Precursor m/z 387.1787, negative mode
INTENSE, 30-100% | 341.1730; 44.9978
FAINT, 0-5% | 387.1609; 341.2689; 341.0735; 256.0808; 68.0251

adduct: [M+HCOO]-
neutral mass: 342.1804
candidate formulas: C17H22N6O2 (+0.2 ppm), C13H27FN2O7 (+0.8 ppm), C12H25F3N6S (-2.5 ppm), C22H27FS (-3.7 ppm); 22 CHNOPSFCl formulas within 5 ppm
formula: C17H22N6O2
precursor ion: C18H23N6O4-
fragments: 341.1730 C17H21N6O2-, 68.0251 C2H2N3-
neutral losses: CH2O2 (formic acid from the adduct) to 341.1730
rdbe: 10
smiles: NC(=O)C1CCCN(c2ccc(C(=O)NCCn3cncn3)cc2)C1
name: 1-(4-{[2-(1H-1,2,4-triazol-1-yl)ethyl]carbamoyl}phenyl)piperidine-3-carboxamide
instrument: Orbitrap ID-X
collision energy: NCE 15%
